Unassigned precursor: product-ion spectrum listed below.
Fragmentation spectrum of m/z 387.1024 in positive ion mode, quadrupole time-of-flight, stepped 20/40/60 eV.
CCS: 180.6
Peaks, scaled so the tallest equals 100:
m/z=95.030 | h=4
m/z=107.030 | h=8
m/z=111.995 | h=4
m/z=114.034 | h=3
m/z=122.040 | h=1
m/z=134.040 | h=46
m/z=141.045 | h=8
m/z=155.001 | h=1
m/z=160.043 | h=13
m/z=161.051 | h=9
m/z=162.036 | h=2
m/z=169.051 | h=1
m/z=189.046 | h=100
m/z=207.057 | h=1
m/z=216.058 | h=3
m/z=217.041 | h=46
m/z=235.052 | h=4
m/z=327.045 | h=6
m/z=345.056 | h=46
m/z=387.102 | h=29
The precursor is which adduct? [M+H]+. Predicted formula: C19H16ClFN4O2. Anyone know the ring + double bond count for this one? 13. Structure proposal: CC(C)N(C(=O)c1nn(-c2ccc(F)cc2)ccc1=O)c1ccc(Cl)cn1.
